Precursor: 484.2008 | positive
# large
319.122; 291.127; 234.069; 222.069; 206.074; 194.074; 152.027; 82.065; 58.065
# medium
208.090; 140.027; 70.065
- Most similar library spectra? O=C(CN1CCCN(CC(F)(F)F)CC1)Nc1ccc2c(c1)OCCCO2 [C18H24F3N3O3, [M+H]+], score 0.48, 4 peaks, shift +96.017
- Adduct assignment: [M+H]+
- Suggest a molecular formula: C24H29N5O4S
- State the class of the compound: Benzoic acids and derivatives
- Best-matching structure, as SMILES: CCOC(=O)c1ccc(NC(=O)CSc2cc(N3CCC(C(=O)NC4CC4)CC3)ncn2)cc1
- Putative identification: ETHYL 4-[2-({6-[4-(CYCLOPROPYLCARBAMOYL)PIPERIDIN-1-YL]PYRIMIDIN-4-YL}SULFANYL)ACETAMIDO]BENZOATE
- MS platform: Orbitrap ID-X
- Collision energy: NCE 60%
